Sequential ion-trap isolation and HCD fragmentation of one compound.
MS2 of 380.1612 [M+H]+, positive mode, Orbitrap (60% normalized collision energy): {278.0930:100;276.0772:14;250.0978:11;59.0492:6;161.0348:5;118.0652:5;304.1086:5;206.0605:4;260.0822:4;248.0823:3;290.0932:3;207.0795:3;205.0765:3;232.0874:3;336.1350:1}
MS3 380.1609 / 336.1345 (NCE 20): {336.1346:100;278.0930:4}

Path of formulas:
C21H22N3O4+, minus C2H4O gives C19H18N3O3+
1. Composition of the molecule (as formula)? C21H21N3O4
2. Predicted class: Benzodiazines
3. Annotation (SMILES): C#Cc1cccc(Nc2ncnc3cc(OCCOC)c(OCCO)cc23)c1
